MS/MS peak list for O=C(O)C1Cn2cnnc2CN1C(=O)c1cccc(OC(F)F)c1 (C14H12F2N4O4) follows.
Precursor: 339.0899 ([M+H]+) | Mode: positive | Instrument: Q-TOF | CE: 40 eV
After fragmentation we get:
82.0401 3 C3H4N3+
84.0810 20
91.0544 45
95.0294 14 C6H4F+
115.0355 3 C6H5F2+
123.0661 3 C5H7N4+
143.0304 29 C7H5F2O+
152.0510 2 C8H7FNO+
171.0256 100 C8H5F2O2+
243.0882 3 C12H11N4O2+
271.0822 4 C13H11N4O3+
Ion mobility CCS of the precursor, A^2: 174.6
